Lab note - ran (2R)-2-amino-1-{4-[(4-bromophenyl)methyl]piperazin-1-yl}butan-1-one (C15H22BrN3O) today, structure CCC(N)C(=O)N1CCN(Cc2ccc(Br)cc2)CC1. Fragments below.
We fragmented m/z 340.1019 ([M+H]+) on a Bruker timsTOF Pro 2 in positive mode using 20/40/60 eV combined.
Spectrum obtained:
<peaks>
[85.0757,9] = C4H9N2+
[89.0389,6] = C7H5+
[90.0467,18] = C7H6+
[168.9649,100] = C7H6Br+
[255.0493,72] = C11H16BrN2+
[340.1019,35] = C15H23BrN3O+
</peaks>
Ion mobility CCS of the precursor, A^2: 178.8
